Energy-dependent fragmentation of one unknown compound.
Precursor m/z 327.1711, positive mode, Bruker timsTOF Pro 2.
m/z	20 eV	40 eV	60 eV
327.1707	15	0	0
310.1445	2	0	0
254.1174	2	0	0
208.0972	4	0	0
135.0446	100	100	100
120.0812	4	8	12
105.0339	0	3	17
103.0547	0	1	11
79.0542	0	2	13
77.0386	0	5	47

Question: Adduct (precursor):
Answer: [M+H]+
Question: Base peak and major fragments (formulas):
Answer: 135.0446 C8H7O2+, 120.0812 C8H10N+, 105.0339 C7H5O+, 103.0547 C8H7+, 79.0542 C6H7+, 77.0386 C6H5+
Question: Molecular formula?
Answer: C19H22N2O3
Question: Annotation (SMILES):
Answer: CN(Cc1ccc2c(c1)OCO2)C(=O)CC(N)Cc1ccccc1
